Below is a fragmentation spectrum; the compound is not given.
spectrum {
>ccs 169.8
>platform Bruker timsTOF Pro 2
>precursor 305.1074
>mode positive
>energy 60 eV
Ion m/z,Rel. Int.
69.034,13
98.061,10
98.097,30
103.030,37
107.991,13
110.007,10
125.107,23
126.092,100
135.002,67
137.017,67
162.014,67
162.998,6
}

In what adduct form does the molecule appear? [M+H]+
Monoisotopic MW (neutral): 304.0994
Which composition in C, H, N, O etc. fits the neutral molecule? C14H16N4O2S
Structure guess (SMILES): CC(CN1CCCC1=O)NC(=O)c1nc2cccnc2s1
